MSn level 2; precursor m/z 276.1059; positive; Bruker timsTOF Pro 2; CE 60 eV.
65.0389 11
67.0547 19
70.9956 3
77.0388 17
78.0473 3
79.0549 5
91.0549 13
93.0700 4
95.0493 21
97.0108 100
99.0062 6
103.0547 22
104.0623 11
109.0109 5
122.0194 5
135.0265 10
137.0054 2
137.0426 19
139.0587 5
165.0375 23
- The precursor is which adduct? [M+H]+
- Formulas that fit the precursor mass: C15H17NO2S (+2.3 ppm), C10H18ClN5S (+5.4 ppm), C8H20ClFN3O2P (+7.5 ppm), C8H14FN7OS (+7.9 ppm), C8H17F3N3O2P (-8.8 ppm); 25 CHNOPSFCl formulas within 10 ppm
- Elemental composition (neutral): C15H17NO2S
- Label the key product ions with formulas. 165.0375 C9H9OS+; 137.0426 C8H9S+; 97.0108 C5H5S+; 95.0493 C6H7O+; 67.0547 C5H7+
- Deduced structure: O=C(NCCc1ccco1)c1csc2c1CCCC2
